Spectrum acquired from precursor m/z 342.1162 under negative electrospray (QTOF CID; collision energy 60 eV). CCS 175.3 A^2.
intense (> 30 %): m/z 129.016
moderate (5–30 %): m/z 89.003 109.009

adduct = [M-H]-
formula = C16H19F2NO5
smiles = O=C(O)CC1CN(C(=O)CCCOc2ccc(F)cc2F)CCO1
